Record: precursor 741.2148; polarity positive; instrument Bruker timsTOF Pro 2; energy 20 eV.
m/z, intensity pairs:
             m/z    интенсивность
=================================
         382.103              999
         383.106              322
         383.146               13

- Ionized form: [2M+Na]+
- Give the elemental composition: C18H21N3OS2
